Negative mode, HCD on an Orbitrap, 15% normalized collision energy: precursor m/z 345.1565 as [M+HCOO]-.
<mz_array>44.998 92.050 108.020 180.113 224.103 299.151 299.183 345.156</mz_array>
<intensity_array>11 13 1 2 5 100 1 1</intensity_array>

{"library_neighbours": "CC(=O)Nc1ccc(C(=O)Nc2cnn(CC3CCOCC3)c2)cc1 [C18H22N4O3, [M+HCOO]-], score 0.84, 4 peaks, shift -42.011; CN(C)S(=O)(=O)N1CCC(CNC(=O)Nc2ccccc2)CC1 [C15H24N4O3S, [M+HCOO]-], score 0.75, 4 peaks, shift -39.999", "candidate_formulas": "C16H20N4O2 (-1.1 ppm), C11H20F4N4O (+3.2 ppm), C10H26Cl2N6 (-4.3 ppm); 15 CHNOPSFCl formulas within 5 ppm", "formula": "C16H20N4O2", "fragments": "299.151 C16H19N4O2-, 92.050 C6H6N-", "smiles": "O=C(Nc1ccccc1)Nc1cnn(CC2CCOCC2)c1"}
